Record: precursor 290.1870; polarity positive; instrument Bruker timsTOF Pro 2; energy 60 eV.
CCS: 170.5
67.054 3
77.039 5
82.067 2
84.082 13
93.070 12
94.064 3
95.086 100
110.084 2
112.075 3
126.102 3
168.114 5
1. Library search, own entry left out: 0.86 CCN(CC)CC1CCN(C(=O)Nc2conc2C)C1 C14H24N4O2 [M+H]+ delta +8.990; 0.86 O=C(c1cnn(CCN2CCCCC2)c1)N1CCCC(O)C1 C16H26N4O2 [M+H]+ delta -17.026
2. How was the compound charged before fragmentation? [M+H]+
3. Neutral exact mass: 289.1790
4. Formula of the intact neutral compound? C16H23N3O2
5. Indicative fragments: 84.082 = tetrahydropyridinium (piperidine type)
6. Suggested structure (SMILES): C1C2CCC1C(C(=O)N1CCC(c3nc(C)no3)CC1)C2
